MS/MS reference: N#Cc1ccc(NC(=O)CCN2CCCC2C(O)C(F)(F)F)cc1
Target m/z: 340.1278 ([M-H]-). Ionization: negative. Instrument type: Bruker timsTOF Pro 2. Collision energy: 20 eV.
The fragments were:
Masse 171.056, Int. 100 = C10H7N2O- | Masse 117.046, Int. 66 = C7H5N2- | Masse 340.128, Int. 56 = C16H17F3N3O2- | Masse 270.126, Int. 31 = C15H16N3O2- | Masse 98.061, Int. 6 = C5H8NO- | Masse 168.064, Int. 5 = C6H9F3NO- | Masse 222.073, Int. 3 | Masse 152.072, Int. 3 = C8H10NO2- | Masse 202.068, Int. 3 = C9H10F2NO2-.
